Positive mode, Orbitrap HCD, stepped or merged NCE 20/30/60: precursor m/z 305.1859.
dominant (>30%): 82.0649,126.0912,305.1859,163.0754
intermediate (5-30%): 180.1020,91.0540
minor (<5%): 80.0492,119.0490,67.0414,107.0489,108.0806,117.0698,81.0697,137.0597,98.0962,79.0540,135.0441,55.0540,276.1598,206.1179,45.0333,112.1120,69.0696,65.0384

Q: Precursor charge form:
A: [M+H]+
Q: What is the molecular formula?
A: C17H24N2O3
Q: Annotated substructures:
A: amide, secondary amine, benzene ring, pyrrolidine
Q: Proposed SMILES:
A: O=C(CCC1CCNC1)NCCc1ccc2c(c1)OCCO2
